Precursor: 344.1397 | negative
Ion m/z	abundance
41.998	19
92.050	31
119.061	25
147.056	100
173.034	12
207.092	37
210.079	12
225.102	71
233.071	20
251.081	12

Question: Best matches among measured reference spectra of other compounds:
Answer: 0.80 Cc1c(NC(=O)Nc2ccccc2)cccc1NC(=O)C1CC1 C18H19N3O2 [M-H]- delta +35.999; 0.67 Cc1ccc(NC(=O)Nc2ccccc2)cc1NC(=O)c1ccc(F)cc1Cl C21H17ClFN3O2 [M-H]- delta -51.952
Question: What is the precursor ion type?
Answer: [M-H]-
Question: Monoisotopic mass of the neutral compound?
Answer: 345.1477
Question: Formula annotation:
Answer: C21H19N3O2
Question: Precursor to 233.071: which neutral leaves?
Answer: C6H9NO
Question: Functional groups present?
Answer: amide; urea; benzene ring
Question: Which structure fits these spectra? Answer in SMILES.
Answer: Cc1cc(NC(=O)Nc2ccccc2)ccc1NC(=O)c1ccccc1
Question: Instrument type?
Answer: Orbitrap ID-X
Question: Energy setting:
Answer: 60% (normalized)
